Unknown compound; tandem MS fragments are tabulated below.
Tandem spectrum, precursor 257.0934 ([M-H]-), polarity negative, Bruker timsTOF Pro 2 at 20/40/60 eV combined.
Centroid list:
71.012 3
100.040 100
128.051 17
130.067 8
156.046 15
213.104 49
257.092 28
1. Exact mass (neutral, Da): 258.1004
2. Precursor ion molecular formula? C14H13N2O3-
3. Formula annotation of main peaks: 213.104 C13H13N2O-, 156.046 C10H6NO-, 130.067 C9H8N-, 128.051 C9H6N-, 100.040 C4H6NO2-
4. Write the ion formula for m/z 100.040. C4H6NO2-
5. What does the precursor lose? CO2 (carbon dioxide) to 213.104
6. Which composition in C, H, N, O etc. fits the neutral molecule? C14H14N2O3
7. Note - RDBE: 9
8. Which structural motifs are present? carboxylic acid, amide, benzene ring, indole
9. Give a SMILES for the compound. O=C(O)C1CN(C(=O)Cc2c[nH]c3ccccc23)C1
